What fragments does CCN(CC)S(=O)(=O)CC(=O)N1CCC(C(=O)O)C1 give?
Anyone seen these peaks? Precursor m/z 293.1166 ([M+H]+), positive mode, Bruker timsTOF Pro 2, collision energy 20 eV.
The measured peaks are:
m/z 220.0283, 1000 "C7H10NO5S+" | 293.1175, 157 "C11H21N2O5S+" | 156.0668, 130 "C7H10NO3+" | 74.0977, 124 "C4H12N+" | 202.0179, 94 "C7H8NO4S+" | 178.0178, 86 "C5H8NO4S+" | 142.0513, 71 "C6H8NO3+" | 128.0716, 39 "C6H10NO2+" | 98.0611, 39 "C5H8NO+" | 114.0563, 22 "C5H8NO2+" | 192.0339, 20 "C6H10NO4S+"
